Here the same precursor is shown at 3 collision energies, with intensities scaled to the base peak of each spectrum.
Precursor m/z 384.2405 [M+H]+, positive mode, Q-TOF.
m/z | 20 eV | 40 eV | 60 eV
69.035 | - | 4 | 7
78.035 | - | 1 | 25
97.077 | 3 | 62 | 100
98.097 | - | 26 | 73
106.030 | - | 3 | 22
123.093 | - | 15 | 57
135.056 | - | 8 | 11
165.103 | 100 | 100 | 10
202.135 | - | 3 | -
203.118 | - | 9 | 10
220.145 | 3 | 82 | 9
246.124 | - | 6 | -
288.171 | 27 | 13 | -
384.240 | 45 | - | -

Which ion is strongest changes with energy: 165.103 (C9H13N2O+) at the low end, 97.077 (C5H9N2+) at the high end.
Fragments: 288.171 C16H22N3O2+; 220.145 C12H18N3O+; 165.103 C9H13N2O+; 135.056 C7H7N2O+; 123.093 C7H11N2+; 106.030 C6H4NO+; 98.097 C6H12N+; 97.077 C5H9N2+
Formula: C21H29N5O2
Smiles: Cc1cc(C)n(C(C)CC(=O)N2CCC(CNC(=O)c3ccccn3)CC2)n1
